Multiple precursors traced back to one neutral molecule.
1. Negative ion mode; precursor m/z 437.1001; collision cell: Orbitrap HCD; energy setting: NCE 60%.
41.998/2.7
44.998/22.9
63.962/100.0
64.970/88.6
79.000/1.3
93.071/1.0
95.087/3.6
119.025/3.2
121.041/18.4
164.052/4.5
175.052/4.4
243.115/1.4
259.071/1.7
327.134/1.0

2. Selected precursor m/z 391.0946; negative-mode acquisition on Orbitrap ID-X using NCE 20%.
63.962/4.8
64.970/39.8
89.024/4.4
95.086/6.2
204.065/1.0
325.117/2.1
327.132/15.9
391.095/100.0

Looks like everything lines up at 392.1019 from 437.1001 as [M+HCOO]-; 392.1019 from 391.0946 as [M-H]- neutral.
Formula	C16H19F3N2O4S
Fragments	from the [M+HCOO]- precursor, 121.041 C6H5N2O-, 119.025 C6H3N2O-, 95.087 C7H11-, 64.970 HO2S-, 63.962 O2S-
Smiles	C1CS(=O)(=O)CCC12CC2C(=O)NCc1ccc(OCC(F)(F)F)nc1
